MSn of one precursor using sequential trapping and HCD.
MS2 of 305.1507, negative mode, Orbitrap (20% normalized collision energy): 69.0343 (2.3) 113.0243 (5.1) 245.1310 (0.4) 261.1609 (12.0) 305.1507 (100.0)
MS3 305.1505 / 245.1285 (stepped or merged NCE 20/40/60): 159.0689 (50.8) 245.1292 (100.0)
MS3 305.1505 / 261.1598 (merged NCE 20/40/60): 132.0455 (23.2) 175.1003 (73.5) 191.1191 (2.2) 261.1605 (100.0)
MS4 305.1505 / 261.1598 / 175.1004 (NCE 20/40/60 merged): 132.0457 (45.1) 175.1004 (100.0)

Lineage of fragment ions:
C16H21N2O4-, minus C2H4O2 gives C14H17N2O2-
C16H21N2O4-, minus CO2 gives C15H21N2O2-, minus C4H8NO gives C11H13NO-
1. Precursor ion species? [M-H]-
2. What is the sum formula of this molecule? C16H22N2O4
3. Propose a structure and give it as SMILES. O=C(O)CCCC(=O)Nc1ccc(CN2CCOCC2)cc1
4. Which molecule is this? 5-{[4-(morpholin-4-ylmethyl)phenyl]amino}-5-oxopentanoic acid
